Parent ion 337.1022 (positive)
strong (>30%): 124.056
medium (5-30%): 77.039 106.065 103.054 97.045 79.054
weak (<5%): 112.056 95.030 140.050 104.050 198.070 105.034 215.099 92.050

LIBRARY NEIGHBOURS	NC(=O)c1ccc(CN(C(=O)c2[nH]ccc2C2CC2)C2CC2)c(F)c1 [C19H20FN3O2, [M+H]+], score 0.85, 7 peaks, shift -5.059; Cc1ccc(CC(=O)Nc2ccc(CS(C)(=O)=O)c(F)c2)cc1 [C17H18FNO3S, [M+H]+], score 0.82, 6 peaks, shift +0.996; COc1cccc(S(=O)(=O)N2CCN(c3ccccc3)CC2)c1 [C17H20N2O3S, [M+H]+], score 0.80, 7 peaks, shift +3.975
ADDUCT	[M+H]+
CANDIDATE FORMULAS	C11H20F3O6P (-0.1 ppm), C16H17FN2O3S (+1.6 ppm), C11H23F2O5PS (-6.7 ppm); 93 CHNOPSFCl formulas within 10 ppm
FORMULA	C16H17FN2O3S
FRAGMENTS	124.056 C7H7FN+; 106.065 C7H8N+; 77.039 C6H5+
DIAGNOSTIC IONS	77.039 = phenyl
SMILES	CC(=O)Nc1cc(S(=O)(=O)Nc2ccc(C)c(F)c2)ccc1C
INSTRUMENT	Bruker timsTOF Pro 2
COLLISION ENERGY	60 eV
CCS	182.6
